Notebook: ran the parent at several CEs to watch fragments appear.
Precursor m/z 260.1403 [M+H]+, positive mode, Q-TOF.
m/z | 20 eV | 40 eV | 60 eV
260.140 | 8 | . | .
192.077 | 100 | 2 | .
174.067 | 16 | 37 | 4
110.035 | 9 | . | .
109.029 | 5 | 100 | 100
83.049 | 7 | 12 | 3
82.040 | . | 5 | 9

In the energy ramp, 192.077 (C9H10N3O2+) starts as the base peak and 109.029 (C6H5O2+) ends as it.
1. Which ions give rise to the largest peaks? 192.077 C9H10N3O2+, 174.067 C9H8N3O+, 109.029 C6H5O2+, 83.049 C5H7O+
2. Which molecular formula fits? C14H17N3O2
3. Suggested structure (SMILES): Cc1occc1C(=O)Nc1ccnn1C1CCCC1
